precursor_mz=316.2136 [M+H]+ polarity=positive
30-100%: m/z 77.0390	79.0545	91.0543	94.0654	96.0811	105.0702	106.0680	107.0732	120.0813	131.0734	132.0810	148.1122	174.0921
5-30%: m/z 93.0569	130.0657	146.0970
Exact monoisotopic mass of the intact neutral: 315.2059. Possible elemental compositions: C17H25N5O (+1.3 ppm), C17H33NS2 (+2.8 ppm), C16H30ClN3O (-4.5 ppm), C12H25F4N5 (+5.4 ppm); 11 CHNOPSFCl formulas within 10 ppm. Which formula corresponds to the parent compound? C17H25N5O. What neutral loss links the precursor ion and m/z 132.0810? C8H16N4O. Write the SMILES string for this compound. CNC(=O)c1ccc(C2CCCCN2CCn2cccn2)n1C. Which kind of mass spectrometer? Bruker timsTOF Pro 2. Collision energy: 60 eV. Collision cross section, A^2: 174.8.
